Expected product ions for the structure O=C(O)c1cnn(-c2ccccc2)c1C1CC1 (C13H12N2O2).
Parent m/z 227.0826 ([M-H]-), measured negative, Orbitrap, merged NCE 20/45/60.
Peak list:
mz:65.9980 int:23
mz:108.0450 int:5
mz:141.0452 int:8 C9H5N2-
mz:159.0560 int:6 C9H7N2O-
mz:185.0348 int:6 C10H5N2O2-
mz:227.0820 int:100 C13H11N2O2-
